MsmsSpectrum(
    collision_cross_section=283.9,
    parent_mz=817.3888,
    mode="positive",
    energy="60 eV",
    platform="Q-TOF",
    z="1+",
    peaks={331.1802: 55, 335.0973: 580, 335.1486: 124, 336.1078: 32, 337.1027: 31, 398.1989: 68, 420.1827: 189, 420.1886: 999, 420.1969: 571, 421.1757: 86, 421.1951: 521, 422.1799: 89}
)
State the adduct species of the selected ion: [2M+Na]+. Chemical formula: C22H27N3O4. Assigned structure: COc1cc(OC)cc(-c2cccc(NC(=O)C3CC(=O)N(C(C)(C)C)C3)n2)c1.
